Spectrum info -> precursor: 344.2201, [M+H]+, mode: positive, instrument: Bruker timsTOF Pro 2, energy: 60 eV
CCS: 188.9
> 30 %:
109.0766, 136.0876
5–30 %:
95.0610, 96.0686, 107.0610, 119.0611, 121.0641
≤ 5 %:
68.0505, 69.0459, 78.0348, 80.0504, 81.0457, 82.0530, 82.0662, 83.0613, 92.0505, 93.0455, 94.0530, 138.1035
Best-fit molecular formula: C17H25N7O
Best-matching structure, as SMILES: Cc1c(C2CN(Cc3cnc(N(C)C)nc3)CC2C(N)=O)cnn1C
